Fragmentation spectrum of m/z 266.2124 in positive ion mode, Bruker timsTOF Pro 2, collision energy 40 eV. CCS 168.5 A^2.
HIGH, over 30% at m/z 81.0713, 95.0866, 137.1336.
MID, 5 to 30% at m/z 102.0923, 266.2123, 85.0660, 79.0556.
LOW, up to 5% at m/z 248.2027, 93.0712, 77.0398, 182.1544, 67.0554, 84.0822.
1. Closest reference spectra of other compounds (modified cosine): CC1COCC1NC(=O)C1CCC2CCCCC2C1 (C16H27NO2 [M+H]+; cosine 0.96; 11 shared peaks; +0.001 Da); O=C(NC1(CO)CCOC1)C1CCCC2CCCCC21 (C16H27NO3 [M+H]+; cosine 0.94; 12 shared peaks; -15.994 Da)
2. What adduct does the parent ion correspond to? [M+H]+
3. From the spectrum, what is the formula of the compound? C16H27NO2
4. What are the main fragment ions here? 137.1336 C10H17+; 95.0866 C7H11+; 81.0713 C6H9+
5. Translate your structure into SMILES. O=C(NC1CCCOC1)C1CCC2CCCCC2C1
